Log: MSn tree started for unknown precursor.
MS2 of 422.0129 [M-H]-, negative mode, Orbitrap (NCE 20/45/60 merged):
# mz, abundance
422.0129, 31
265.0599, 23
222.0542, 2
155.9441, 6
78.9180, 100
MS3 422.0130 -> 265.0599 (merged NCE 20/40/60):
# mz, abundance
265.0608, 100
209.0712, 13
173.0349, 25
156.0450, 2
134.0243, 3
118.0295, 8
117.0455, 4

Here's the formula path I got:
C20H13BrN3O3- -(C5H4BrN)-> C15H9N2O3-
Formula:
C20H14BrN3O3
Structural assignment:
Cc1cc(NC(=O)c2cncc(Br)c2)cc(-c2nc3ccccc3o2)c1O
